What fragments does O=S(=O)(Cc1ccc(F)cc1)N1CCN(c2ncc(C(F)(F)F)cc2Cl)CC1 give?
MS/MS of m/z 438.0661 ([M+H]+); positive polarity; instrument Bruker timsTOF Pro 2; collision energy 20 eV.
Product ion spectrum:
strong (>30%): 109.045 [C7H6F+] 374.105
medium (5-30%): 264.051 [C10H10ClF3N3+] 354.099 438.066 [C17H17ClF4N3O2S+]
Ion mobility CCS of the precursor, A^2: 188.4
